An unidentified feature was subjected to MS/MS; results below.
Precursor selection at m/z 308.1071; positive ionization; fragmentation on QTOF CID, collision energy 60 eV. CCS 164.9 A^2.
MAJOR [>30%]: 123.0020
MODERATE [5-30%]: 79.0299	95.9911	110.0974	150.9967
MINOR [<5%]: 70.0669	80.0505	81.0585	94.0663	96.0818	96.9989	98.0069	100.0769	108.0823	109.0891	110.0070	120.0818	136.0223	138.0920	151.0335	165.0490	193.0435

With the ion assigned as [M+H]+, the free molecule has mass 308.1071 - 1.0073 = 307.0998.
Of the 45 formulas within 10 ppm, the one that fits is C14H17N3O3S (+2.5 ppm, RDBE 8).
Major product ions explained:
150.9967 C6H3N2OS+, loss of C8H15NO2
123.0020 C5H3N2S+, loss of C9H15NO3
110.0974 C7H12N+, loss of C7H6N2O3S
79.0299 C4H3N2+, loss of C10H15NO3S
70.0669 C4H8N+, loss of C10H10N2O3S; pyrrolinium (proline/pyrrolidine immonium)
Assign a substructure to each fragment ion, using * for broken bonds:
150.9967 *c1nc(-c2cccs2)no1
110.0974 *CCCN1CCCC1*
70.0669 *C1CCCN1*
Correct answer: C1CC(C(=O)O)N(CCCc2nc(-c3cccs3)no2)C1 with formula C14H17N3O3S
